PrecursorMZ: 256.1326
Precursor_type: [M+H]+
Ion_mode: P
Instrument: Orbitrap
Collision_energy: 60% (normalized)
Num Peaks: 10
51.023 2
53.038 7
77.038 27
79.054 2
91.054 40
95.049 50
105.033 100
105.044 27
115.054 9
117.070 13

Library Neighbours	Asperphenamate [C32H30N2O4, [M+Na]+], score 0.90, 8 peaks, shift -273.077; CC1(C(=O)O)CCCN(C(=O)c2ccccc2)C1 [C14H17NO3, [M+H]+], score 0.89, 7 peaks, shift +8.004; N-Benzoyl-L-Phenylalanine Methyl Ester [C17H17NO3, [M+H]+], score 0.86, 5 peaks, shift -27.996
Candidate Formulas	C8H21N3O4S (+0.2 ppm), C6H15F2N7O2 (-0.8 ppm), C16H17NO2 (-2.4 ppm), C8H19ClFN5O (-3.5 ppm), C9H14FN7O (+3.7 ppm); 8 CHNOPSFCl formulas within 5 ppm
Formula	C16H17NO2
Class	Benzenoids > Benzene and substituted derivatives > Phenethylamines
Smiles	C(O)C(Cc1ccccc1)NC(=O)c1ccccc1
Name	N-benzoylphenylalaninol
